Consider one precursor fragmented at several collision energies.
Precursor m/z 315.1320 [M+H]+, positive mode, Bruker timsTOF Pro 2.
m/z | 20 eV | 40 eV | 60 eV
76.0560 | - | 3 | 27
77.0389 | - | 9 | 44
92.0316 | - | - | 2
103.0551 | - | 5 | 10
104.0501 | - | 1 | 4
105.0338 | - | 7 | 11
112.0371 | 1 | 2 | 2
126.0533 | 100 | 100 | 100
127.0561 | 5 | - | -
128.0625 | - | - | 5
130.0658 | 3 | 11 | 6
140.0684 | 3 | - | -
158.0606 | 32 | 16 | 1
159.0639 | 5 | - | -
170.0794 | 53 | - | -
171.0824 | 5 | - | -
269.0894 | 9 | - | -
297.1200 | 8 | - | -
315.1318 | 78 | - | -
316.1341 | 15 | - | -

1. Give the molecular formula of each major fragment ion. 170.0794 C6H11F3NO+; 158.0606 C10H8NO+; 130.0658 C6H9FNO+; 126.0533 C4H7F3N+; 77.0389 C6H5+
2. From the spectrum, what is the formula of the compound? C15H17F3N2O2
3. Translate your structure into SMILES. c1ccccc1-c1cc(CN(CCCO)CC(F)(F)F)on1
